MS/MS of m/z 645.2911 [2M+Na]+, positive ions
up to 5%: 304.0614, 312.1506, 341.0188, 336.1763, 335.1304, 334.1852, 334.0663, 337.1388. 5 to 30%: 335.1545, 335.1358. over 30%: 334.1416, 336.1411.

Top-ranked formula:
C14H22ClN5O
PRECURSOR_FORMULA:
C28H44Cl2N10NaO2+
Instrument:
Bruker timsTOF Pro 2
CE:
40 eV
Collision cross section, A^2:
234.8
